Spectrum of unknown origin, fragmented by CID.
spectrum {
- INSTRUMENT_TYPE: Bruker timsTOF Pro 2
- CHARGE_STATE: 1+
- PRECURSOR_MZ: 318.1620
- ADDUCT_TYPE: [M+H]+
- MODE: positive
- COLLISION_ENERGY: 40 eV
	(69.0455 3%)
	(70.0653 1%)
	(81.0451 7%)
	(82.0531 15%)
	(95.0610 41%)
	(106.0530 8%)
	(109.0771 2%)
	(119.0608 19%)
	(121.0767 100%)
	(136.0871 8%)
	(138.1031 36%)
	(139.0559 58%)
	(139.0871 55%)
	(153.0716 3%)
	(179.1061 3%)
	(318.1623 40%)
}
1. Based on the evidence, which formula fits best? C17H20FN3O2
2. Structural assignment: COc1ccc(CCC(=O)NC2CCc3nccn3C2)cc1F
